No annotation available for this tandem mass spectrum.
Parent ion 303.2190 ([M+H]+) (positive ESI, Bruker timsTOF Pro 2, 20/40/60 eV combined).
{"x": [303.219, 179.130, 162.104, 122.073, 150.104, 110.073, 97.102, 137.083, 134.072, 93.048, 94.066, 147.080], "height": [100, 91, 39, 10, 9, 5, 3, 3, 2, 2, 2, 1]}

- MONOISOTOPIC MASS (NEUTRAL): 302.2107
- Precursor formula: C17H27N4O+
- Write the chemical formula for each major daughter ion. 179.130 C9H15N4+; 162.104 C9H12N3+; 150.104 C8H12N3+; 137.083 C6H9N4+; 122.073 C6H8N3+; 110.073 C5H8N3+; 97.102 C7H13+
- m/z 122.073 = C6H8N3+
- Which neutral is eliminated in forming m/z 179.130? C8H12O
- Elemental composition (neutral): C17H26N4O
- Double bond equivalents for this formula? 7
- Which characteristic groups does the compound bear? amide
- Please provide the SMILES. c1(C2CC2)nnc(CNC(=O)CC2CCCCC2)n1C1CC1
